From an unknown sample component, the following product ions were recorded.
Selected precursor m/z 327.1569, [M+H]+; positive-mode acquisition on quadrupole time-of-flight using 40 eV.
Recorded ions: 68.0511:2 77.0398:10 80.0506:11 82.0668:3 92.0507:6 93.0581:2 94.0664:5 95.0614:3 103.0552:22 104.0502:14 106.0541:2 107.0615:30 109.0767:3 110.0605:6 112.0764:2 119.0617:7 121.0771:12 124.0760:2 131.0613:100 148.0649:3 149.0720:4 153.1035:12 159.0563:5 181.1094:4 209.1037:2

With [M+H]+ as the ion type, we get M = 327.1569 - 1.0073 = 326.1496.
My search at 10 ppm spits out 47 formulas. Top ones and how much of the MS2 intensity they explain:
C16H18N6O2 +1.5 ppm, 100%
C13H19FN6O3 -2.0 ppm, 100%
C14H23N4O3P -3.5 ppm, 100%
C11H19ClN10 +4.2 ppm, 100%
C15H22N2O6 +5.6 ppm, 98%
Peak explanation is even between C16H18N6O2 and C11H19ClN10. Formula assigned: C16H18N6O2 (+1.5 ppm, RDBE 11).
Observed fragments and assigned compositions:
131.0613 C8H7N2+, loss of C8H12N4O2
119.0617 C7H7N2+, loss of C9H12N4O2
110.0605 C6H8NO+, loss of C10H11N5O
107.0615 C6H7N2+, loss of C10H12N4O2
92.0507 C6H6N+, loss of C10H13N5O2
80.0506 C5H6N+, loss of C11H13N5O2
77.0398 C6H5+, loss of C10H14N6O2; phenyl
Verdict: COC1CN(C(=O)Cn2cc3ccccc3n2)CC1c1c[nH]nn1 (formula C16H18N6O2).
